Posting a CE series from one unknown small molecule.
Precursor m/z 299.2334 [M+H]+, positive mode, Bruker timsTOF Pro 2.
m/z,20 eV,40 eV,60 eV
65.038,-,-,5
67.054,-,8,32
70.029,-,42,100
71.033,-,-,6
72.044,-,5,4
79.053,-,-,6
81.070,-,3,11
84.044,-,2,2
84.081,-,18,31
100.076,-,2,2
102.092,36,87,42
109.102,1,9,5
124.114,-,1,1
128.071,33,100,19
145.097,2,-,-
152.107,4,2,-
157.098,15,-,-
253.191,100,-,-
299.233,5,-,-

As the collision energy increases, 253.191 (C14H25N2O2+) gives way to 70.029 (C3H4NO+) as the dominant ion.
1. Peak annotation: 253.191 C14H25N2O2+; 157.098 C7H13N2O2+; 128.071 C6H10NO2+; 102.092 C5H12NO+; 84.081 C5H10N+; 81.070 C6H9+; 70.029 C3H4NO+; 67.054 C5H7+
2. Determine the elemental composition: C16H30N2O3
3. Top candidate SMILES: CCOC(CCNC(=O)N1CCOC(C)C1)C1CCCC1
